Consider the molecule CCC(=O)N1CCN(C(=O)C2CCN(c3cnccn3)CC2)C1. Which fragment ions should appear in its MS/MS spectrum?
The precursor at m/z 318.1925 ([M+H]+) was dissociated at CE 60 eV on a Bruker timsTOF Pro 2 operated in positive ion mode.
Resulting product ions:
intense	108.0565, 134.0723
moderate	160.0878, 162.1034, 79.0297, 172.0872, 93.0579, 107.0618, 146.0718, 81.0460, 171.0796, 96.0566, 145.0765, 190.0983
faint	133.0770, 133.0641, 120.0562, 157.0639, 106.0403, 80.0502
CCS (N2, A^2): 177.5
